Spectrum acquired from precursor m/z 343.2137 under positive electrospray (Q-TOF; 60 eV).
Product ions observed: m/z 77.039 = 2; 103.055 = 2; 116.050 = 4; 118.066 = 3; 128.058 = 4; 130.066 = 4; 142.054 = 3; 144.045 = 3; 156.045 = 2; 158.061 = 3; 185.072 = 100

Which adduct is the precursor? [M+H]+. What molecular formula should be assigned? C19H26N4O2. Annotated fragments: 185.072 C11H9N2O+. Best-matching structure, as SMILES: CC(CNC(=O)c1cnn(C)c1-c1ccccc1)N1CCOCC1C. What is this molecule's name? 1-methyl-N-[2-(3-methylmorpholin-4-yl)propyl]-5-phenyl-1H-pyrazole-4-carboxamide.
